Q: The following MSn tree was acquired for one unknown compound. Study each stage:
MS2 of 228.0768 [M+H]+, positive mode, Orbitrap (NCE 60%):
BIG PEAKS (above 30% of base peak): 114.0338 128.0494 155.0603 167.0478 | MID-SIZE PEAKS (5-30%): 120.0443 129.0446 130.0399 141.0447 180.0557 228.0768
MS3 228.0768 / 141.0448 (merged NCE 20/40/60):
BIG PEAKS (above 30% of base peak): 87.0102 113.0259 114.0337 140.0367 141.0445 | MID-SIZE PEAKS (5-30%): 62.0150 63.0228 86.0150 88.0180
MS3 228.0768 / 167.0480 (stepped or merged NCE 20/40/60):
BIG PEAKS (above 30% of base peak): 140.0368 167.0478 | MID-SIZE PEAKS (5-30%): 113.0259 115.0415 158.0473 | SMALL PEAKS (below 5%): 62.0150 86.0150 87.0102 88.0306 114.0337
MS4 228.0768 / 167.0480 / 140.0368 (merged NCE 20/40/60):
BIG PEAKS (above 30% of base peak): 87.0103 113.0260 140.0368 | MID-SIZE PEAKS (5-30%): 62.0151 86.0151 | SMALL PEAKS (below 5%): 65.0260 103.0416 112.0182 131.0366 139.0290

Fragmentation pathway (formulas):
C12H10N3O2+, minus C3H5NO2 gives C9H5N2+
C12H10N3O2+, minus C2H5O2 gives C10H5N3+, minus CHN gives C9H4N2+
Determine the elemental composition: C12H9N3O2. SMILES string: Cc1cc(C(=O)O)nn1-c1cccc(C#N)c1.
